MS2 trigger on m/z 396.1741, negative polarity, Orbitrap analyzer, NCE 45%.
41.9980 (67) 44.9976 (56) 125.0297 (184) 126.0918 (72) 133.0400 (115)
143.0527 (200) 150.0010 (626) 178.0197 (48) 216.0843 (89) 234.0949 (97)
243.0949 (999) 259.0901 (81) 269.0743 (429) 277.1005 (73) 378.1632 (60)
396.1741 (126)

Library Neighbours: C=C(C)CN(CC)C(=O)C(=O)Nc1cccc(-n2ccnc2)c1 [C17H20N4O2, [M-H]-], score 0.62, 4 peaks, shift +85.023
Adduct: [M-H]-
Neutral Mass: 397.1824
Formula: C22H27N3O2S
Smiles: NC(=O)c1c(NC(=O)C2CCCCC2)sc2c1CCN(Cc1ccccc1)C2
